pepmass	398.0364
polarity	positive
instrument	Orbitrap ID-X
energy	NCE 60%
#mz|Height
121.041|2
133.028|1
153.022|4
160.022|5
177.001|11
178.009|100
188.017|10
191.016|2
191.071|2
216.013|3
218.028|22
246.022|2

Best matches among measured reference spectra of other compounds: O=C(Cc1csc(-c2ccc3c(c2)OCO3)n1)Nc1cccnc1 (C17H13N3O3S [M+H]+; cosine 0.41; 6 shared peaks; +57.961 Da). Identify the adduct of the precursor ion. [M+H]+. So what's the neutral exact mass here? 397.0288. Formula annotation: C19H12ClN3O3S. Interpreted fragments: 188.017 C10H6NOS+; 160.022 C9H6NS+; 153.022 C7H6ClN2+. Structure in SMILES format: Clc1ccccc1-c1noc(Cc2nc(-c3ccc4c(c3)OCO4)cs2)n1.
